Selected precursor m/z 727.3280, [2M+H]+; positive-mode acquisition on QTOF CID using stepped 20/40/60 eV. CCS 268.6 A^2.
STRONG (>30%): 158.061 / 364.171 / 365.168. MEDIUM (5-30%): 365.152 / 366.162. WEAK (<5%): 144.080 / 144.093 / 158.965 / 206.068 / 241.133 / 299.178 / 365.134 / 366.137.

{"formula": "C18H25N3O3S", "fragments": "158.061 C10H8NO+", "rdbe": "8", "groups": "amide; sulfonamide; benzene ring; indole; piperidine", "smiles": "CCS(=O)(=O)N(C)C1CCN(C(=O)c2cccc3c2ccn3C)CC1", "name": "N-methyl-N-[1-(1-methyl-1H-indole-4-carbonyl)piperidin-4-yl]ethane-1-sulfonamide"}
